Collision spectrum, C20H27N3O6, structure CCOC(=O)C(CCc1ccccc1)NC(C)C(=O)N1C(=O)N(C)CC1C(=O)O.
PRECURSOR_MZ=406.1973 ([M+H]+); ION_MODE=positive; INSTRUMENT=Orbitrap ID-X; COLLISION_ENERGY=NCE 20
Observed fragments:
m=199.071 h=0.27 C8H11N2O4+;
m=234.149 h=1.00 C14H20NO2+;
m=332.160 h=0.26 C17H22N3O4+;
m=406.198 h=0.14 C20H28N3O6+
